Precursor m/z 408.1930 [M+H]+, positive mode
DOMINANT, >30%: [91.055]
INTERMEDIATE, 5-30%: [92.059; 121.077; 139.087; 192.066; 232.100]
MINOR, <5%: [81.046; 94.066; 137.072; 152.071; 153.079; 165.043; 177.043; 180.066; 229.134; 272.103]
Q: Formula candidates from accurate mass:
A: C23H25N3O4 (+3.0 ppm), C20H29ClF3NO2 (+4.5 ppm), C24H26FN3S (+6.3 ppm); 106 CHNOPSFCl formulas within 10 ppm
Q: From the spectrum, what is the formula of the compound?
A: C23H25N3O4
Q: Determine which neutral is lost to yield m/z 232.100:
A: C10H12N2O
Q: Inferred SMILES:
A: COc1ccc(NC(=O)C2CCOC2c2cnn(Cc3ccccc3)c2)cc1OC
Q: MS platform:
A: Bruker timsTOF Pro 2
Q: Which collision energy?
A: 40 eV
Q: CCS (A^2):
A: 210.3
